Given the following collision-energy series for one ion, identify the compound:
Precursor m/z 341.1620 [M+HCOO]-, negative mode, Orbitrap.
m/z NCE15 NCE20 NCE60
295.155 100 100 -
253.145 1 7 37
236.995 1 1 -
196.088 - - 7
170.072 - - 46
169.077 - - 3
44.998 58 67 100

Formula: C17H20N4O
Smiles: CC(=O)N1CCC(Nc2cc(-c3ccccc3)ncn2)CC1
